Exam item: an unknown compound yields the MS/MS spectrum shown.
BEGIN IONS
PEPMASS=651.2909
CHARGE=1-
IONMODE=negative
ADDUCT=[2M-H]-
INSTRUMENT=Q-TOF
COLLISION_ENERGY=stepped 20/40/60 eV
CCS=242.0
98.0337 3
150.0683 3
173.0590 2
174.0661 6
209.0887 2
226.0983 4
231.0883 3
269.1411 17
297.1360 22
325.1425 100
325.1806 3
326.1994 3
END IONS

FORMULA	C16H18N6O2
SMILES	O=c1nc(C2CCCCN2Cc2cc(=O)n3ccccc3n2)[nH][nH]1
